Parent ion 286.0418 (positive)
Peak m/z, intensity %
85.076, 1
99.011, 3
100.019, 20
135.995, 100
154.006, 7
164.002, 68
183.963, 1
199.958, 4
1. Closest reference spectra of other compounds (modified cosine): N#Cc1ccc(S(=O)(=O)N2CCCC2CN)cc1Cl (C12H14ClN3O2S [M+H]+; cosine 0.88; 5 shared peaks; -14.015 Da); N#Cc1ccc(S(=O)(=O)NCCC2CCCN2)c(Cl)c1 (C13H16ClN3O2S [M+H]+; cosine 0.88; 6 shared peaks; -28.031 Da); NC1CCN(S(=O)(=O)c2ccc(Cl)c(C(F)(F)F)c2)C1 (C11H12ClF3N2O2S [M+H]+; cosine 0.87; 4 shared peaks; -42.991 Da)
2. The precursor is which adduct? [M+H]+
3. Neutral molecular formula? C11H12ClN3O2S
4. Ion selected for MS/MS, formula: C11H13ClN3O2S+
5. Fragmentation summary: 199.958 C7H3ClNO2S+; 135.995 C7H3ClN+; 100.019 C7H2N+
6. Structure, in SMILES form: O=S(=O)(c1ccc(C#N)c(Cl)c1)N1CCC(N)C1
7. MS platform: Bruker timsTOF Pro 2
8. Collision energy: 40 eV
9. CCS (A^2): 171.3
